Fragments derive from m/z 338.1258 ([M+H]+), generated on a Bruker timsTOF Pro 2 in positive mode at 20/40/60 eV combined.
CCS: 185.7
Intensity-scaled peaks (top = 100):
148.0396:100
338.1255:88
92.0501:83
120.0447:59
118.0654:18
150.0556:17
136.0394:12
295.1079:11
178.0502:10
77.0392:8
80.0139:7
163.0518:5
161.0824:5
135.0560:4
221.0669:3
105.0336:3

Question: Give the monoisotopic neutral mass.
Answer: 337.1175
Question: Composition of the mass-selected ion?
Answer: C17H16N5O3+
Question: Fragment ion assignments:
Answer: 148.0396 C8H6NO2+; 120.0447 C7H6NO+; 92.0501 C6H6N+
Question: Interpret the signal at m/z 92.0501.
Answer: C6H6N+
Question: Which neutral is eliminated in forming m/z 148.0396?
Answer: C9H10N4O
Question: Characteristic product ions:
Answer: 77.0392 = phenyl
Question: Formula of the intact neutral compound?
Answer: C17H15N5O3
Question: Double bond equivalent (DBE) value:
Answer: 13
Question: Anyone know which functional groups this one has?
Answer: amide, benzene ring
Question: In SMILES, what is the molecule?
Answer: Cc1ccccc1-c1nnn(CC(=O)Nc2ccc3c(c2)OCO3)n1
Question: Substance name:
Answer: N-(1,3-dioxaindan-5-yl)-2-[5-(2-methylphenyl)-2H-1,2,3,4-tetrazol-2-yl]acetamide
